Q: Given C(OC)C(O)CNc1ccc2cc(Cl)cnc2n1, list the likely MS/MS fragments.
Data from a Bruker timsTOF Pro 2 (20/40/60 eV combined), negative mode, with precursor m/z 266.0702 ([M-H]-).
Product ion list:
strong (>30%): 266.070 [C12H13ClN3O2-] 192.034 [C9H7ClN3-]
medium (5-30%): 178.018 [C8H5ClN3-] 165.022 [C8H6ClN2-] 156.057 [C9H6N3-] 129.045 [C8H5N2-]
weak (<5%): 163.007 [C8H4ClN2-]
